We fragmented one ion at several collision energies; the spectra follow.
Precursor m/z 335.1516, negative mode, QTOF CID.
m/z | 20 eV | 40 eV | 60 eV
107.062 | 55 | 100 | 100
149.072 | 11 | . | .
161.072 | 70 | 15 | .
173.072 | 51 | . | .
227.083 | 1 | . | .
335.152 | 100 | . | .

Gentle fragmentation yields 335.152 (C19H19N4O2-) as the main ion, while stronger fragmentation makes 107.062 (C6H7N2-) the main ion.
Precursor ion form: [M-H]-
Which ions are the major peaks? 173.072 C10H9N2O-, 161.072 C9H9N2O-, 149.072 C8H9N2O-, 107.062 C6H7N2-
Formula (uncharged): C19H20N4O2
Resolved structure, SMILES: c1cccc2c(C(=O)NCCC(=O)Nc3ccc(C)cn3)cn(C)c12
Name: 3-[(1-methyl-1H-indol-3-yl)formamido]-N-(5-methylpyridin-2-yl)propanamide
